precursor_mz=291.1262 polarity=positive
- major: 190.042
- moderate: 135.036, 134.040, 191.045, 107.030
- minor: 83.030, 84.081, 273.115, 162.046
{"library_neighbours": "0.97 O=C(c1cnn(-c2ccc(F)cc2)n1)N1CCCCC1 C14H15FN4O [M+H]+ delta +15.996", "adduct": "[M+H]+", "candidate_formulas": "C11H16F2N4O3 (-0.4 ppm), C12H20FN2O3P (-2.2 ppm), C14H15FN4O2 (+3.5 ppm), C13H19FO6 (+8.1 ppm); 31 CHNOPSFCl formulas within 10 ppm", "formula": "C14H15FN4O2", "groups": "amide; alcohol; benzene ring; pyrrolidine; aryl fluoride", "smiles": "O=C(c1cnn(-c2ccc(F)cc2)n1)N1CCCC1CO", "name": "{1-[2-(4-fluorophenyl)-2H-1,2,3-triazole-4-carbonyl]pyrrolidin-2-yl}methanol", "instrument": "Bruker timsTOF Pro 2", "collision_energy": "40 eV", "ccs": "166.2"}
